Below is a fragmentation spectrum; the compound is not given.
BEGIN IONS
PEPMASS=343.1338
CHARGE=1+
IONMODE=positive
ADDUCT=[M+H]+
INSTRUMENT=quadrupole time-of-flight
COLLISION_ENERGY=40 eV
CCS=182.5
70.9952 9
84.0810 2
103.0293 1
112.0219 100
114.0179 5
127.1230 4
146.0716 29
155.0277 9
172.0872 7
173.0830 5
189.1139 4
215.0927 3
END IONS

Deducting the [M+H]+ adduct from the precursor gives 343.1338 - 1.0073 = 342.1265 Da.
75 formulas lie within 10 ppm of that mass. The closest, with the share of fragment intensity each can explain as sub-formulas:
C16H18N6OS +0.7 ppm, 97%
C13H19FN6O2S -2.6 ppm, 100%
C14H23N4O2PS -4.1 ppm, 100%
C15H22N2O5S +4.6 ppm, 100%
The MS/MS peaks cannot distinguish C16H18N6OS from C15H22N2O5S. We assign C16H18N6OS (+0.7 ppm error, RDBE 11).
Key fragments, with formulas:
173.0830 C9H9N4+, loss of C7H10N2OS
172.0872 C10H10N3+, loss of C6H9N3OS
155.0277 C6H7N2OS+, loss of C10H12N4
146.0716 C8H8N3+, loss of C8H11N3OS
112.0219 C5H6NS+, loss of C11H13N5O
Structural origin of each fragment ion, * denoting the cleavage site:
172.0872 *CCN(CC*)c1cc(C#N)ccn1
155.0277 *C(=O)NCc1csc(C)n1
112.0219 *Cc1csc(C)n1
This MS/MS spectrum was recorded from Cc1nc(CNC(=O)N2CCN(c3cc(C#N)ccn3)CC2)cs1, which has the formula C16H18N6OS.
